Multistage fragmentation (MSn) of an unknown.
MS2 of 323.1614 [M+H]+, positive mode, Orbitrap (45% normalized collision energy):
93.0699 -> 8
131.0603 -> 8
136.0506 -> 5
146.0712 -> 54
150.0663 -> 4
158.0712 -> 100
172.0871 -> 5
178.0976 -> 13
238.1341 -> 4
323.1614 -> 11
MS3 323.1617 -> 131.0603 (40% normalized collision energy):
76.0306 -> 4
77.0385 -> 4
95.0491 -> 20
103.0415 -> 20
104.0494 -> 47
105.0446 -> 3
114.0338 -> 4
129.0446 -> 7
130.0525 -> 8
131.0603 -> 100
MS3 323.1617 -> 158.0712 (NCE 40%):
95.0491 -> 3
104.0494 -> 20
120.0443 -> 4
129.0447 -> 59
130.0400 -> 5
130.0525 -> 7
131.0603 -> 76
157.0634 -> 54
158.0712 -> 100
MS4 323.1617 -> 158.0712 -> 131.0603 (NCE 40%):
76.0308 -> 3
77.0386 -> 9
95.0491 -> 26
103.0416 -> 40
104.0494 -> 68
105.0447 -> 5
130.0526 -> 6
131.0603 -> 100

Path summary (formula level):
C17H19N6O+ -(C9H12N4O)-> C8H7N2+
C17H19N6O+ -(C8H11N3O)-> C9H8N3+ -(CHN)-> C8H7N2+
{"formula": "C17H18N6O", "smiles": "O=c1[nH]nc(C2C(C3CC3)CCN2c2ncnc3ccccc23)[nH]1", "name": "3-[3-cyclopropyl-1-(quinazolin-4-yl)pyrrolidin-2-yl]-4,5-dihydro-1H-1,2,4-triazol-5-one"}
